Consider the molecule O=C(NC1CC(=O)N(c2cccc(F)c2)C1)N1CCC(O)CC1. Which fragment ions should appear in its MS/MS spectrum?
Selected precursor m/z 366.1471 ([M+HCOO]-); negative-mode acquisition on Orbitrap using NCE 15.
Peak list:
strong (>30%): 320.140 [C16H19FN3O3-] 44.998
medium (5-30%): 176.051
